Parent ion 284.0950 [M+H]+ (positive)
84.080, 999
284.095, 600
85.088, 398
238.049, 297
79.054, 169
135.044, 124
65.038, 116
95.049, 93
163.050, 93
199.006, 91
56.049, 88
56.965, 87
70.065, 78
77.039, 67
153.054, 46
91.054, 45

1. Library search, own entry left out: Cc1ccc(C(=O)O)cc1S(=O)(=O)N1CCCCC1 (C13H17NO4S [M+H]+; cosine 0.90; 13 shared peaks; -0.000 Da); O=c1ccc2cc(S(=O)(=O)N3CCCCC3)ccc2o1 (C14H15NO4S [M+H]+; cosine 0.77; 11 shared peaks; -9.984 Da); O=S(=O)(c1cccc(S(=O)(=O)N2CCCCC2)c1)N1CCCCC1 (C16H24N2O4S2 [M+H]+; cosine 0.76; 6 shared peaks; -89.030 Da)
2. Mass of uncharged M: 283.0878
3. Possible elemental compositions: C13H17NO4S (-0.4 ppm), C12H15FN3O2P (-3.1 ppm), C13H15ClFN3O (-3.7 ppm); 13 CHNOPSFCl formulas within 5 ppm
4. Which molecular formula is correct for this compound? C13H17NO4S
5. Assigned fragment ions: 199.006 C8H7O4S+, 135.044 C8H7O2+, 95.049 C6H7O+, 85.088 C5H11N+, 84.080 C5H10N+, 79.054 C6H7+, 65.038 C5H5+, 56.049 C3H6N+
6. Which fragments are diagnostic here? 84.080 = tetrahydropyridinium (piperidine type); 77.039 = phenyl
7. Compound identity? 2-methyl-5-(piperidin-1-ylsulfonyl)benzoic acid
8. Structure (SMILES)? Cc1ccc(S(=O)(=O)N2CCCCC2)cc1C(=O)O
9. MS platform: Orbitrap ID-X, MSn scans merged into one pseudo-MS2
10. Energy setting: merged NCE 20/30/40/60
